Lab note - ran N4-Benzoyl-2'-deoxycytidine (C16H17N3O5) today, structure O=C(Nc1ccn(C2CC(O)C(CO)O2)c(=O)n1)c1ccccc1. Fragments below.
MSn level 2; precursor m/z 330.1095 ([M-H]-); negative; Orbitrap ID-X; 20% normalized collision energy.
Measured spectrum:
41.9980 | 0.08; 93.0451 | 0.03; 214.0612 | 0.05; 287.1026 | 1.00; 330.1083 | 0.71
